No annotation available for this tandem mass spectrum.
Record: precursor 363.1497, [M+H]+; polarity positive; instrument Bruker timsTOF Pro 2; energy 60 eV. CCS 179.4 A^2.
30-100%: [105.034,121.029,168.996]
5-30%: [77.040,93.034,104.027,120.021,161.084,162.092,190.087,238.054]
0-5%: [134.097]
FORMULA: C17H22N4O3S
SMILES: O=C(NCCCn1ccnc1)c1cccc(S(=O)(=O)N2CCCC2)c1
NAME: N-[3-(1H-imidazol-1-yl)propyl]-3-(pyrrolidine-1-sulfonyl)benzamide
